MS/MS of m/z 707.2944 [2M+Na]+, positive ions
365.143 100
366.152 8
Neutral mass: 342.1514. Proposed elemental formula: C18H22N4OS. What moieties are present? aniline nitrogen, urea, benzene ring, piperazine, thiazole. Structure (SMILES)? O=C(NC(c1nccs1)C1CC1)N1CCN(c2ccccc2)CC1. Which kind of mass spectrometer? Bruker timsTOF Pro 2. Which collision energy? 60 eV. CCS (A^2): 273.5.
